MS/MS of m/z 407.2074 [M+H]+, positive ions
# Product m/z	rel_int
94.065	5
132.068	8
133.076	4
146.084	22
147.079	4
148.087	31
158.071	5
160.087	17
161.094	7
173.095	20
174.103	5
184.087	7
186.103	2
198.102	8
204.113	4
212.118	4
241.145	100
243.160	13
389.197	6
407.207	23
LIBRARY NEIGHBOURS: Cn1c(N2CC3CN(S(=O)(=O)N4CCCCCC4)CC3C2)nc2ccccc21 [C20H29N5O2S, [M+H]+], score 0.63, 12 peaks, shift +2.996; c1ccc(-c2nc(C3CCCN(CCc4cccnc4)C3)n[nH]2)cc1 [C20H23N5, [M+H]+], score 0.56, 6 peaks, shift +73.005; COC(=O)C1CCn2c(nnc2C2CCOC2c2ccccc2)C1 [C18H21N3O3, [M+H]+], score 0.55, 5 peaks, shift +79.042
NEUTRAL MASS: 406.2005
FORMULA: C23H26N4O3
FRAGMENTS: 243.160 C14H19N4+; 241.145 C14H17N4+; 198.102 C12H12N3+; 173.095 C10H11N3+; 161.094 C9H11N3+; 160.087 C9H10N3+; 148.087 C8H10N3+; 132.068 C8H8N2+
SMILES: COc1ccccc1OCC(=O)N1CC2CN(c3nc4ccccc4n3C)CC2C1
INSTRUMENT: Orbitrap ID-X
COLLISION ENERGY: NCE 45%
